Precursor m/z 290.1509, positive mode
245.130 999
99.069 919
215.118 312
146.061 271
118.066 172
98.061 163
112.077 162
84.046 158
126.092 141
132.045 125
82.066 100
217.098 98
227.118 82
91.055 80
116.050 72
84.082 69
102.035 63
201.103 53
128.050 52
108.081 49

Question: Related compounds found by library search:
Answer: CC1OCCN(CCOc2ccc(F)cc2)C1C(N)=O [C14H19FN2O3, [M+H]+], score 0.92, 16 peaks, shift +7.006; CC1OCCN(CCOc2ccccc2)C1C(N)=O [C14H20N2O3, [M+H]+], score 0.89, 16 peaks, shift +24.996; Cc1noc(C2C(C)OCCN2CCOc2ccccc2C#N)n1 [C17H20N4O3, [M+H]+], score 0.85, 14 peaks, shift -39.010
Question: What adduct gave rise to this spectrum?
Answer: [M+H]+
Question: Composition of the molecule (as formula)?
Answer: C15H19N3O3
Question: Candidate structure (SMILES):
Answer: CC1OCCN(CCOc2cccc(C#N)c2)C1C(N)=O
Question: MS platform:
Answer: Bruker timsTOF Pro 2
Question: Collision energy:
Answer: 40 eV
Question: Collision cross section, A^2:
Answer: 173.6
